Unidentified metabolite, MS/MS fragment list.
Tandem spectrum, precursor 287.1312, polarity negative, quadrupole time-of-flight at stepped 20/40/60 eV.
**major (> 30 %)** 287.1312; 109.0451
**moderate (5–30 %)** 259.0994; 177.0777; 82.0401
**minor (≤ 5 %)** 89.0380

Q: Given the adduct [M-H]-, what is the neutral mass? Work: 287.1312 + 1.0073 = 288.1385 Da.
Elemental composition C15H17FN4O (-0.6 ppm, RDBE 9), picked from 24 formulas within 10 ppm.
My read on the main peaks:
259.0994 C13H12FN4O-, loss of ethylene (C2H4)
177.0777 C8H9N4O-, loss of C7H7F
109.0451 C7H6F-, loss of C8H10N4O
82.0401 C3H4N3-, loss of C12H12FNO
Fragment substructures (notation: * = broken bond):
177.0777 *C1(NC(=O)c2cnnn2C)CCC1
109.0451 *Cc1cccc(F)c1
82.0401 *c1cnnn1C
Formula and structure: C15H17FN4O; Cn1nncc1C(=O)NC1(Cc2cccc(F)c2)CCC1
